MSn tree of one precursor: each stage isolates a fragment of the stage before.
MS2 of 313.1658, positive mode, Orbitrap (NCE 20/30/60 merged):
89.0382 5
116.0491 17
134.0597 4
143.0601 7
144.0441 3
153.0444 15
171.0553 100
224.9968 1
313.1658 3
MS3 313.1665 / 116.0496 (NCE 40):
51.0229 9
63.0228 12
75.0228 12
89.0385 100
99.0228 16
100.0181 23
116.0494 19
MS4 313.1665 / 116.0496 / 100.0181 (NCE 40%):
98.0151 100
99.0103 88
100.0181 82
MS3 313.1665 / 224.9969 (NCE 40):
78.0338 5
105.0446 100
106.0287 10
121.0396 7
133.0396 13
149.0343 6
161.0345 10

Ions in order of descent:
C17H21N4O2+, minus C9H15N3O2 gives C8H6N+, minus CH4 gives C7H2N+
Question: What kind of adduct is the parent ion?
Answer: [M+H]+
Question: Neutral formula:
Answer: C17H20N4O2
Question: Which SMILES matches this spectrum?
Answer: CC(=O)N1CCC(NC(=O)c2ccccc2-c2cn[nH]c2)CC1
